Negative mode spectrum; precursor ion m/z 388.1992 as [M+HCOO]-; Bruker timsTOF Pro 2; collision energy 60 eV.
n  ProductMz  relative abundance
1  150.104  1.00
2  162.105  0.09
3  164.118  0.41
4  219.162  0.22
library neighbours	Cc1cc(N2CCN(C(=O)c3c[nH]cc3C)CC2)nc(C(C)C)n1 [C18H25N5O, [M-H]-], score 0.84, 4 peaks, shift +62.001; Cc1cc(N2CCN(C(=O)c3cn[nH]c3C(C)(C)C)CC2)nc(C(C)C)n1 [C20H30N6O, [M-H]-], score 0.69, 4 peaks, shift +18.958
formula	C18H25N5O2
smiles	o1ccc(CNC(=O)N2CCN(c3cc(C)nc(C(C)C)n3)CC2)c1
